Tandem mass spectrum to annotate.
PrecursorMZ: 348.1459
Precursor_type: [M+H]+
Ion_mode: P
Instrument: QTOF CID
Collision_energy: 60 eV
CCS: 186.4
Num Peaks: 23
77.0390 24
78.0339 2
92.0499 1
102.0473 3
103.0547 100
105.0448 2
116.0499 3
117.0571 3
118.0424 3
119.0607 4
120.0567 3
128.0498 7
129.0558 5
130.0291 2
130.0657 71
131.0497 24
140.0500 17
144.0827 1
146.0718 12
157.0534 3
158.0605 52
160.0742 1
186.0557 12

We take [M+H]+, so the intact neutral weighs 348.1459 - 1.0073 = 347.1386 Da.
Taking C19H17N5O2 from the 63 candidates at 10 ppm (+1.1 ppm error, RDBE 14).
MS2 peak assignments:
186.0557 C11H8NO2+, loss of C8H10N4
158.0605 C10H8NO+, loss of C9H10N4O
140.0500 C10H6N+, loss of C9H12N4O2
130.0657 C9H8N+, loss of C10H10N4O2
77.0390 C6H5+, loss of C13H13N5O2
Possible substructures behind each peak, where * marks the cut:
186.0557 *C(=O)c1ccc(-c2ccco2)nc1C
158.0605 *c1ccc(-c2ccco2)nc1C
Formula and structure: C19H17N5O2; Cc1nc(-c2ccco2)ccc1C(=O)NCCNc1ncccc1C#N
